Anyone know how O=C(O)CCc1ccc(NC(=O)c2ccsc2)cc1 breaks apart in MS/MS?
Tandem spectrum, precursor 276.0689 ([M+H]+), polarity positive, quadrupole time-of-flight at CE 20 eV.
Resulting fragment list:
107.0505:2 110.9909:17[C5H3OS+] 216.0484:100[C12H10NOS+] 230.0639:4[C13H12NOS+] 258.0592:16[C14H12NO2S+] 276.0695:16[C14H14NO3S+]
